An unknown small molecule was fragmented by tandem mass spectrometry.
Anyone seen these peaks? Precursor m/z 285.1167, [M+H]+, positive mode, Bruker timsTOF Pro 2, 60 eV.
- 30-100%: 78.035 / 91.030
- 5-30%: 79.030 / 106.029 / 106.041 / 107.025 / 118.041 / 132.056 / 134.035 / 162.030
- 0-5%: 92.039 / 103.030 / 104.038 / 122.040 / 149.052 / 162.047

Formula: C12H14F2N4O2
Smiles: c1(C(=O)N(CC(F)F)C(C)C)cccn2c(=O)[nH]nc12
